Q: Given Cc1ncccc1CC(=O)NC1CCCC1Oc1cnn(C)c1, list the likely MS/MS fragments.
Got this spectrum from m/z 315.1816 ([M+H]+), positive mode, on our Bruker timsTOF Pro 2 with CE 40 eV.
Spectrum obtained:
mass=107.073, height=1000; mass=134.061, height=323; mass=84.082, height=307; mass=106.066, height=220; mass=151.087, height=122; mass=99.056, height=109; mass=217.134, height=103; mass=177.103, height=38
